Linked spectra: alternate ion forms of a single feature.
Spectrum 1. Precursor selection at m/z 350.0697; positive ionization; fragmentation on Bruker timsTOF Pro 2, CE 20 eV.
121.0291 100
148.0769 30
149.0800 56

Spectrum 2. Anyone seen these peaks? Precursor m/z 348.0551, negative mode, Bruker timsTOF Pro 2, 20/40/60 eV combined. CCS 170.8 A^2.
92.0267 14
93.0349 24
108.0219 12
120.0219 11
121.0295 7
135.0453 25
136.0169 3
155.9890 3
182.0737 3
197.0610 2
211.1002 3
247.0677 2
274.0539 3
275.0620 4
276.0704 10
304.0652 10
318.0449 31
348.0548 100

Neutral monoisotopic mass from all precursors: 349.0624 from 350.0697 as [M+H]+, 349.0624 from 348.0551 as [M-H]-.
- From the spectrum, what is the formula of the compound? C16H15NO6S
- Major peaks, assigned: from the [M-H]- precursor, 318.0449 C15H12NO5S-, 135.0453 C8H7O2-, 108.0219 C6H4O2-, 93.0349 C6H5O-, 92.0267 C6H4O-
- Suggested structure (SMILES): O=C(O)c1ccc(CCNS(=O)(=O)c2ccc3c(c2)OCO3)cc1
